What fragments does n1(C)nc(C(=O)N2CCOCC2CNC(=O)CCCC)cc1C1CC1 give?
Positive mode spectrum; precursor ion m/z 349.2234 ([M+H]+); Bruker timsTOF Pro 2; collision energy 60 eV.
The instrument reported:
mz = [149.0713,148.0873,80.0498,100.0764,248.1403,81.0580,120.0566,94.0654];
int = [100,16,5,3,3,2,2,2];
